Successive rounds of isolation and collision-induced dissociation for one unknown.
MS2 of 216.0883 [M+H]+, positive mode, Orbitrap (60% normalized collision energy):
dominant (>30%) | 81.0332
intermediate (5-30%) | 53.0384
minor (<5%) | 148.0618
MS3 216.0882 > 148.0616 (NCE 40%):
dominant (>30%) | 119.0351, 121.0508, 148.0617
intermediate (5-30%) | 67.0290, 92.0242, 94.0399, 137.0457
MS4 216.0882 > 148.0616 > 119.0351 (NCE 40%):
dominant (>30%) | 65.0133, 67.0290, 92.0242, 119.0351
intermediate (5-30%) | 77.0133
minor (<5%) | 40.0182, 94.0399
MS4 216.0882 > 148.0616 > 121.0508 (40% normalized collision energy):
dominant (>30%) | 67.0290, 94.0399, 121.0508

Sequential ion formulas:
C10H10N5O+ -(C4H4O)-> C6H6N5+ -(CH3N)-> C5H3N4+
C10H10N5O+ -(C4H4O)-> C6H6N5+ -(CHN)-> C5H5N4+
Deduce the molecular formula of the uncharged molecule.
C10H9N5O
Structural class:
Imidazopyrimidines / Purines and purine derivatives
Classify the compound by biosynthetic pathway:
Alkaloids; Pseudoalkaloids
Assigned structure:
c1coc(CNc2ncnc3nc[nH]c23)c1
Name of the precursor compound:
kinetin
